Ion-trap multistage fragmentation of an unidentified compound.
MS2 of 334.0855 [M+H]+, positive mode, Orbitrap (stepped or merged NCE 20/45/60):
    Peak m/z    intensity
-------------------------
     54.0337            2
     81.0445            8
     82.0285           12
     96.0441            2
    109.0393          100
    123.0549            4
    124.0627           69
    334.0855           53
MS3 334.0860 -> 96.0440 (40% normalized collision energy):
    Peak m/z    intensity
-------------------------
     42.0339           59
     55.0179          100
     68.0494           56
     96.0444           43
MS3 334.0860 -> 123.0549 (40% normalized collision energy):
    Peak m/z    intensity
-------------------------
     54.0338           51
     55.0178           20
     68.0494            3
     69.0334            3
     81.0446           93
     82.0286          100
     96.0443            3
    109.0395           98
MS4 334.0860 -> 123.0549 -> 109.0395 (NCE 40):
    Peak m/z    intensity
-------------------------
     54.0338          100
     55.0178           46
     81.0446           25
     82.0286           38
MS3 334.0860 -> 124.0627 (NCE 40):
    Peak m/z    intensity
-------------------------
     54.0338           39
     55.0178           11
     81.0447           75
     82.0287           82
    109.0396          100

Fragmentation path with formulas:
C15H16N3O4S+ -(C10H10N2O3S)-> C5H6NO+
C15H16N3O4S+ -(C9H9NO3S)-> C6H7N2O+ -(CH2)-> C5H5N2O+
C15H16N3O4S+ -(C9H8NO3S)-> C6H8N2O+
FORMULA: C15H15N3O4S
SMILES: COc1ccc(NS(=O)(=O)c2ccc3c(c2)CC(=O)N3C)cn1
